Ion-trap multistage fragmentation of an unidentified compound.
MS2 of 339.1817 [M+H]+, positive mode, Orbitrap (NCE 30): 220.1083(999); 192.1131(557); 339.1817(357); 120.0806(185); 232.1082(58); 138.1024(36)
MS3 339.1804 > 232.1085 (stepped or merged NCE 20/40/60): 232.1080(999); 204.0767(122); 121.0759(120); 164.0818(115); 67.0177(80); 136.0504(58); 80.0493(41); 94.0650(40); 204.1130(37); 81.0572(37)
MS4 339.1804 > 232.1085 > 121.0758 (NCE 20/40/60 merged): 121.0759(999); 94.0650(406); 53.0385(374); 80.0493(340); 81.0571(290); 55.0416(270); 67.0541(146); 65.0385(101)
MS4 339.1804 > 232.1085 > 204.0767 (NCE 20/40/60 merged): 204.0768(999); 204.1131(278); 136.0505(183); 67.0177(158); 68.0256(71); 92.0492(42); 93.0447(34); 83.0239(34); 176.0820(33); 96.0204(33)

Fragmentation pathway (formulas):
C19H23N4O2+ -(C7H9N)-> C12H14N3O2+ -(C5H5NO2)-> C7H9N2+
C19H23N4O2+ -(C7H9N)-> C12H14N3O2+ -(C2H4)-> C10H10N3O2+
Q: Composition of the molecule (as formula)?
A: C19H22N4O2
Q: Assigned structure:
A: Cc1ccc(N2CC(C(=O)Nc3c4c(nn3C)CCC4)CC2=O)cc1
